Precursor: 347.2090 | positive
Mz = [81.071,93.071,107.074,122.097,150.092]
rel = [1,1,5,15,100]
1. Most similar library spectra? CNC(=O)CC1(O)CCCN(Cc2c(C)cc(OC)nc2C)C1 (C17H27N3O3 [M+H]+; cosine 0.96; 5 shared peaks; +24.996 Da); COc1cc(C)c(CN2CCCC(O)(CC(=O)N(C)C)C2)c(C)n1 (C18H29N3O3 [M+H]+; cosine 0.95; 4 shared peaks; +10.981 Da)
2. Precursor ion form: [M+H]+
3. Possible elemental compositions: C11H26N10OS (+1.6 ppm), C18H26N4O3 (+3.6 ppm), C18H26F4N2 (-4.3 ppm); 27 CHNOPSFCl formulas within 10 ppm
4. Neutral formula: C18H26N4O3
5. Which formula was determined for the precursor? C18H27N4O3+
6. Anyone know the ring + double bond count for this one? 8
7. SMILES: COc1cc(C)c(CN2CCCC(O)(Cc3nc(C)no3)C2)c(C)n1
8. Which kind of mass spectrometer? Bruker timsTOF Pro 2
9. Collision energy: 40 eV
